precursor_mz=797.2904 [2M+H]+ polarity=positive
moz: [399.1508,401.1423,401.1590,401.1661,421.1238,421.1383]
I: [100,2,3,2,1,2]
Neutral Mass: 398.1413
Formula: C20H22N4O3S
Instrument: Bruker timsTOF Pro 2
Collision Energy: 20 eV
Ccs: 261.8
